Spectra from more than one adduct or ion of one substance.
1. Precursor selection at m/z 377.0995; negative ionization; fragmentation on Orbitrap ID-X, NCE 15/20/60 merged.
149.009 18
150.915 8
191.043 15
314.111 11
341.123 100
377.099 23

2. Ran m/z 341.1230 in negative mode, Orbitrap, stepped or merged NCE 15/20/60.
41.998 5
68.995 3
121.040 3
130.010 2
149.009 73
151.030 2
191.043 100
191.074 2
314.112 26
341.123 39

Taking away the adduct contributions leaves 342.1301 from 377.0995 as [M+Cl]-, 342.1303 from 341.1230 as [M-H]-.
{"formula": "C15H17F3N4O2", "fragments": "from the [M+Cl]- precursor, 341.123 C15H16F3N4O2-, 314.111 C14H15F3N3O2-", "smiles": "CC(C(=O)NC1(C#N)CCCCC1)n1nc(C(F)(F)F)ccc1=O"}
